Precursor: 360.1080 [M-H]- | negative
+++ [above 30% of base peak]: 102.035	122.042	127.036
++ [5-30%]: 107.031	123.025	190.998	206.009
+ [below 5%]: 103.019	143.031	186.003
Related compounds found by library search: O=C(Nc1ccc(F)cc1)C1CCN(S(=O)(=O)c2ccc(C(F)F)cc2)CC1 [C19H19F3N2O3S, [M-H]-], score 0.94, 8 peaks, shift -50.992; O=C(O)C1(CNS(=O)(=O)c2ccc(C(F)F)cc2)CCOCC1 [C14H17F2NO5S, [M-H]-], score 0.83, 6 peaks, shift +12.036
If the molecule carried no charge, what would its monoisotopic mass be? 361.1159
What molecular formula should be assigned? C16H21F2NO4S
Major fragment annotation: 206.009 C7H6F2NO2S-, 190.998 C7H5F2O2S-, 127.036 C7H5F2-
Molecular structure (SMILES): O=S(=O)(NC1CCCCCCC1C(=O)O)c1ccc(C(F)F)cc1
MS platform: Bruker timsTOF Pro 2
Energy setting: 60 eV
CCS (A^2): 179.3
